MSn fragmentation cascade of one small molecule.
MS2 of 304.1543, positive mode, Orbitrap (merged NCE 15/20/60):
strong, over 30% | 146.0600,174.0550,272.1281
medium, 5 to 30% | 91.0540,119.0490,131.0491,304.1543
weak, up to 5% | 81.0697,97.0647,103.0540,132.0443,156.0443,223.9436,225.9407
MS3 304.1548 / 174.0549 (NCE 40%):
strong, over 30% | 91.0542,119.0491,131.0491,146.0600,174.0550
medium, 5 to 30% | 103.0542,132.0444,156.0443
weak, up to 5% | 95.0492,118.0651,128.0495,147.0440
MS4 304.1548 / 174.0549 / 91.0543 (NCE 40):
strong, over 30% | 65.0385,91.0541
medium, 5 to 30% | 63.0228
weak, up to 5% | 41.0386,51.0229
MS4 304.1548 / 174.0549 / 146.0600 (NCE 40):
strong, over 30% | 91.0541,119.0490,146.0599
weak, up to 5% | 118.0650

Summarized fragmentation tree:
C17H22NO4+, minus C7H14O2 gives C10H8NO2+, minus C3HNO2 gives C7H7+
C17H22NO4+, minus C7H14O2 gives C10H8NO2+, minus CO gives C9H8NO+
{"adduct": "[M+H]+", "formula": "C17H21NO4", "smiles": "COCc1c(C(=O)NC2(C)CCOCC2)oc2ccccc12"}
